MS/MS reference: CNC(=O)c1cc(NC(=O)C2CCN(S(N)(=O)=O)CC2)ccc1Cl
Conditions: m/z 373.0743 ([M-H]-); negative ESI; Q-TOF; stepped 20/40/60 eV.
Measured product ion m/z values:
data <- data.frame(mz_array = c(77.966, 147.056, 183.032, 201.103, 294.102, 373.075),
  intensity_array = c(84, 32, 46, 57, 1000, 187),
  ion = c("NO2S-", "C8H7N2O-", "C8H8ClN2O-", "C12H13N2O-", "C14H17ClN3O2-", "C14H18ClN4O4S-"))
